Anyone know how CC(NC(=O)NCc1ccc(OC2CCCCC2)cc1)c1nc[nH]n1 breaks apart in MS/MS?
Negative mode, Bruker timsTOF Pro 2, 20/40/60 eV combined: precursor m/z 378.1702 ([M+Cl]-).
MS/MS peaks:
- {68.024, 4}
- {94.045, 7}
- {111.068, 100}
- {342.194, 26}
